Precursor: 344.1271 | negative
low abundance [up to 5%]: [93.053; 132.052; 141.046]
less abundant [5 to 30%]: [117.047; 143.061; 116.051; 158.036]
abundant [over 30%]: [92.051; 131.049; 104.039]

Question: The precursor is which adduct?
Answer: [M-H]-
Question: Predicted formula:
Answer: C18H15N7O
Question: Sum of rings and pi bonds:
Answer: 15
Question: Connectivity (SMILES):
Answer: Cn1nnnc1-c1cccc(NC(=O)c2cnn(-c3ccccc3)c2)c1
Question: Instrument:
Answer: Bruker timsTOF Pro 2
Question: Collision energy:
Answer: 60 eV
Question: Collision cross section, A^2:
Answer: 188.8
